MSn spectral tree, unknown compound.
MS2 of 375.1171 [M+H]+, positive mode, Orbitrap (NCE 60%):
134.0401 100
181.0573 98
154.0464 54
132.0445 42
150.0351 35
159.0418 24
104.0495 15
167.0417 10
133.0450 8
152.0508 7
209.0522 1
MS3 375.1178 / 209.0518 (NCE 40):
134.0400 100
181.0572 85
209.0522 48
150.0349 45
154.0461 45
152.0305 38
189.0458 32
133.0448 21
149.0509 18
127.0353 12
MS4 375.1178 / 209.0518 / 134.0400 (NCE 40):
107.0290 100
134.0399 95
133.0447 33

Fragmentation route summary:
C17H14F3N6O+, minus C7H7FN4 gives C10H7F2N2O+, minus C2H2FNO gives C8H5FN+
Which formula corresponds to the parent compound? C17H13F3N6O. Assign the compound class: Organoheterocyclic compounds > Azoles > Tetrazoles. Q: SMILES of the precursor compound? c1(-c2nnn(CC(=O)NN=Cc3ccccc3C(F)(F)F)n2)ccccc1.
